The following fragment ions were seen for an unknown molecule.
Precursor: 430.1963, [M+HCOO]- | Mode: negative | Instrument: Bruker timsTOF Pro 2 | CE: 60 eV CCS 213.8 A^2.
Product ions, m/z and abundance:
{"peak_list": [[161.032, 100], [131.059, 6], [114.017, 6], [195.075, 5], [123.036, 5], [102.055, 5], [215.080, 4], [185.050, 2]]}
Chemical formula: C19H26F3N3O2
Elucidated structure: COCCC(=O)NC1C2CCCN(c3ccc(C(F)(F)F)cn3)C2C1(C)C
Title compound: N-{8,8-dimethyl-2-[5-(trifluoromethyl)pyridin-2-yl]-2-azabicyclo[4.2.0]octan-7-yl}-3-methoxypropanamide
